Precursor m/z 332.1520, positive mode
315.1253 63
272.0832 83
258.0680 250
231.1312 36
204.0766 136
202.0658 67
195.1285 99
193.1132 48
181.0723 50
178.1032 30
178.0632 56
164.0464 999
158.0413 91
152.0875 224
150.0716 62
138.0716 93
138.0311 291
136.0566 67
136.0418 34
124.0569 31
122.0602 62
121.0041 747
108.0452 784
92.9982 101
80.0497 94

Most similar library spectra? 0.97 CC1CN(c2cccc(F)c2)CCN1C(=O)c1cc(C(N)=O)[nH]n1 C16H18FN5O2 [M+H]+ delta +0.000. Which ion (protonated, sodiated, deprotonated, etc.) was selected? [M+NH4]+. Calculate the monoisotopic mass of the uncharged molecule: 314.1179. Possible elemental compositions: C16H15FN4O2 (+0.9 ppm), C13H24F2O2S2 (-1.3 ppm), C15H19FO6 (+5.1 ppm), C8H20ClFN8S (-7.1 ppm), C12H11FN10 (+9.4 ppm); 46 CHNOPSFCl formulas within 10 ppm. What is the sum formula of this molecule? C16H15FN4O2. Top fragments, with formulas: 315.1253 C16H16FN4O2+, 272.0832 C14H11FN3O2+, 204.0766 C10H10N3O2+, 164.0464 C7H6N3O2+, 150.0716 C9H9FN+, 138.0716 C8H9FN+, 136.0566 C8H7FN+, 124.0569 C7H7FN+. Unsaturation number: 11. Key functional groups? amide; benzene ring; pyrimidine; aryl fluoride. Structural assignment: CCc1ncc(NC(=O)C(=O)N2CCc3cccc(F)c32)cn1. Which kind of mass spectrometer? Bruker timsTOF Pro 2. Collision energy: 40 eV. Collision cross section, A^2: 182.7.
